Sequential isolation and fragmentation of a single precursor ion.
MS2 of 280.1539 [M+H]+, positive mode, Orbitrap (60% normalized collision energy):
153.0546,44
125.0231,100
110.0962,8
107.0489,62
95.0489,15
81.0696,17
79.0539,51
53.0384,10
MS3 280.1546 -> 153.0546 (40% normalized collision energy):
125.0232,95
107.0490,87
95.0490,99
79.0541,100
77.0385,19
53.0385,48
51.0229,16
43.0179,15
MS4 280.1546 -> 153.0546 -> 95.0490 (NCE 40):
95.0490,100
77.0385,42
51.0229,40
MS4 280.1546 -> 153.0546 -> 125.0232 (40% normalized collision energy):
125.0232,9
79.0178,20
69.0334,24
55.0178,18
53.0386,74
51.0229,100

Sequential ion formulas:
C15H22NO4+ -(C7H13NO)-> C8H9O3+ -(C2H2O2)-> C6H7O+
C15H22NO4+ -(C7H13NO)-> C8H9O3+ -(C2H4)-> C6H5O3+
Based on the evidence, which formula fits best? C15H21NO4
Enter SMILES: CCc1oc(C(=O)O)cc1CN1CCCC2OCCC21
Compound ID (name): rac-4-{[(3aR,7aR)-octahydrofuro[3,2-b]pyridin-4-yl]methyl}-5-ethylfuran-2-carboxylic acid
